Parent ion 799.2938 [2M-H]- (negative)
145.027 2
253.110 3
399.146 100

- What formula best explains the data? C21H19F3N4O
- What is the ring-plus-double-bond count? 13
- Identify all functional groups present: amide; benzene ring; trifluoromethyl
- Elucidated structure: O=C(Nc1ccc(-c2nnc3n2CCCCC3)cc1)c1ccc(C(F)(F)F)cc1
- Putative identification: N-(4-{5H,6H,7H,8H,9H-[1,2,4]triazolo[4,3-a]azepin-3-yl}phenyl)-4-(trifluoromethyl)benzamide
- Instrument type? Bruker timsTOF Pro 2
- Which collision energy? 60 eV
- CCS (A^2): 278.4
